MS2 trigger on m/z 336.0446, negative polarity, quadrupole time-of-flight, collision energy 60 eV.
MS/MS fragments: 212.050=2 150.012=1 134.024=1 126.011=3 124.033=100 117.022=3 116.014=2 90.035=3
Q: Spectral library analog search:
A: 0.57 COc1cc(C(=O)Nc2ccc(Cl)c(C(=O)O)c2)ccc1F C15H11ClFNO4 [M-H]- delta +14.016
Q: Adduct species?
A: [M-H]-
Q: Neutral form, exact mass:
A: 337.0517
Q: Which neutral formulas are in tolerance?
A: C16H13ClFNO4 (+0.5 ppm), C14H15ClF3NOS (+1.1 ppm), C16H16ClNO3S (-6.1 ppm), C9H22Cl2N3O2PS (-8.5 ppm); 100 CHNOPSFCl formulas within 10 ppm
Q: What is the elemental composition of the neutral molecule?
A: C16H13ClFNO4
Q: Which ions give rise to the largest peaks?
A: 126.011 C6H5ClN-, 117.022 C7H3NO-, 90.035 C6H4N-
Q: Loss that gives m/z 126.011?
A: C10H7FO4
Q: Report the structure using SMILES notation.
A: c1c(CC(=O)Nc2ccc(C(=O)O)c(Cl)c2)ccc(OC)c1F
